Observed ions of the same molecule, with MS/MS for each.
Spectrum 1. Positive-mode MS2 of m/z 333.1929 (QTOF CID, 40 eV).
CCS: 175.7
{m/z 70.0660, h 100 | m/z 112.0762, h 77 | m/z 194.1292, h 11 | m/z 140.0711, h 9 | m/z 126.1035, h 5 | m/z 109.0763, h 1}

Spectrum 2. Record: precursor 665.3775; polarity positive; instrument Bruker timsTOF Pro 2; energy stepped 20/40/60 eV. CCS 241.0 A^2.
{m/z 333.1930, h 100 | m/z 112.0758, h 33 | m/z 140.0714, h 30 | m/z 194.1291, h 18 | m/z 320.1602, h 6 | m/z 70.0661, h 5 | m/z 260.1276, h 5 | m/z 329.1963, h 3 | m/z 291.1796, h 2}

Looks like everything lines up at 332.1856 from 333.1929 as [M+H]+; 332.1851 from 665.3775 as [2M+H]+ neutral.
- Formula: C17H24N4O3
- Note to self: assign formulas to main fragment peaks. from the [2M+H]+ precursor, 333.1930 C17H25N4O3+; 194.1291 C10H16N3O+; 140.0714 C7H10NO2+; 112.0758 C6H10NO+; 70.0661 C4H8N+
- Best-matching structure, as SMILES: CC(=O)N1CCCC1C(=O)N1CCC(c2noc(C3CC3)n2)CC1
- Chemical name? 1-[(2S)-2-[4-(5-cyclopropyl-1,2,4-oxadiazol-3-yl)piperidine-1-carbonyl]pyrrolidin-1-yl]ethan-1-one
